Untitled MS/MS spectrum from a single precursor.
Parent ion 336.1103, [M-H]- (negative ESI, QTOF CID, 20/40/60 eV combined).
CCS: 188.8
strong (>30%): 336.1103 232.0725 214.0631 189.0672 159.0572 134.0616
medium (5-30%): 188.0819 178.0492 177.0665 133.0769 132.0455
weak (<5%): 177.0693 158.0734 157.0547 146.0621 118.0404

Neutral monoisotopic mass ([M-H]-): 336.1103 + 1.0073 = 337.1176 Da
We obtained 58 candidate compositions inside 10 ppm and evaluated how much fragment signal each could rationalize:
C17H15N5O3 +0.3 ppm, 100%
C12H16ClN9O +2.8 ppm, 100%
C14H16FN5O4 -3.1 ppm, 100%
C11H16N9O2P +3.3 ppm, 100%
Result: C17H15N5O3 (+0.3 ppm, RDBE 13). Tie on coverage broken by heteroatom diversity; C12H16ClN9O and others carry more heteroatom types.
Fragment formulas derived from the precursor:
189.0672 C10H9N2O2-, loss of C7H5N3O
177.0665 C9H9N2O2-, loss of C8H5N3O
159.0572 C9H7N2O-, loss of C8H7N3O2
134.0616 C8H8NO-, loss of C9H6N4O2
133.0769 C8H9N2-, loss of C9H5N3O3
132.0455 C8H6NO-, loss of C9H8N4O2
Portions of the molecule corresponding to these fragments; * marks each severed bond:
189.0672 *CNC(=O)c1cc2c([nH]c1=O)CCC2
177.0665 *NC(=O)c1cc2c([nH]c1=O)CCC2
134.0616 *c1cc2c([nH]c1=O)CCC2
132.0455 *c1cc2c([nH]c1=O)CCC2
Our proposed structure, c1(-c2noc(CNC(=O)c3cc4c([nH]c3=O)CCC4)n2)ccncc1, matches the formula C17H15N5O3.
